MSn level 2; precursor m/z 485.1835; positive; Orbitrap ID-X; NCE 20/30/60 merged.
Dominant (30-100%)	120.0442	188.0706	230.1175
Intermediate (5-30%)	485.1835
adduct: [M+H]+
neutral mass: 484.1747
formula: C27H24N4O5
rdbe: 18
groups: benzene ring, pyrazole
smiles: Cc1oc(-c2ccc(OC(C)C)cc2)nc1Cn1ccn2nc(-c3ccc4c(c3)OCO4)cc2c1=O
